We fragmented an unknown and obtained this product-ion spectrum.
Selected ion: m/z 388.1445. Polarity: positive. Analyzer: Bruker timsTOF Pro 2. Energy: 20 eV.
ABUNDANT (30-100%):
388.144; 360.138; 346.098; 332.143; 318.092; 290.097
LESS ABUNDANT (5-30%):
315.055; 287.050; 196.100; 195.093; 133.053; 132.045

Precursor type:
[M+H]+
Molecular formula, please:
C18H21N5O3S
Assigned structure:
CC(C)N(C)S(=O)(=O)c1ccc(NC(=O)Cn2nnc3ccccc32)cc1
